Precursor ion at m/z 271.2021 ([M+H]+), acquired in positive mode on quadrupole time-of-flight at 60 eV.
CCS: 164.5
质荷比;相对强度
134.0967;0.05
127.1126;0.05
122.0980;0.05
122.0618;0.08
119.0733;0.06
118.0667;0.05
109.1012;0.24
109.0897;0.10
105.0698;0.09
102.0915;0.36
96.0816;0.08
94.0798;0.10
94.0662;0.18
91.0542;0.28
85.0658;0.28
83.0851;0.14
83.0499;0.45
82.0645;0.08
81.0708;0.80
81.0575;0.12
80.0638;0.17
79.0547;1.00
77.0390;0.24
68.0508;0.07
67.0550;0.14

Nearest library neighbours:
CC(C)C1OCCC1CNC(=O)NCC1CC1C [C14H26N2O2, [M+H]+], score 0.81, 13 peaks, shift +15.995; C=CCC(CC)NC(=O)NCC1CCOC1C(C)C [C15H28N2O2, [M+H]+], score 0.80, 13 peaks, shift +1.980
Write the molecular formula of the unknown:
C14H26N2O3
Main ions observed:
102.0915 C5H12NO+, 85.0658 C5H9O+, 83.0499 C5H7O+, 81.0708 C6H9+, 79.0547 C6H7+
In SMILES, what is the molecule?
CC(C)C1OCCC1CNC(=O)NCC1CCOC1
